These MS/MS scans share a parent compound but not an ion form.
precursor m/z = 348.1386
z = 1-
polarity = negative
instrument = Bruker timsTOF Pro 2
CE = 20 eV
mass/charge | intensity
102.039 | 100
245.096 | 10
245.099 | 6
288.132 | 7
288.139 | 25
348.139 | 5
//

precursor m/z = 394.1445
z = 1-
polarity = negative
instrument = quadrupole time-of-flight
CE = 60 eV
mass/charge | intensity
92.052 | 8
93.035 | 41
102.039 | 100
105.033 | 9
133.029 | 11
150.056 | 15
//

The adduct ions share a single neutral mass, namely 349.1459 from 348.1386 as [M-H]-, 349.1463 from 394.1445 as [M+HCOO]-.
- Which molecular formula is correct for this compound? C17H23N3O3S
- Which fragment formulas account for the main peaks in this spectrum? from the [M+HCOO]- precursor, 150.056 C8H8NO2-; 133.029 C8H5O2-; 105.033 C7H5O-; 102.039 C4H8NS-; 93.035 C6H5O-
- Inferred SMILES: O=C(COc1ccccc1)N1CCC(NC(=O)N2CCSCC2)C1
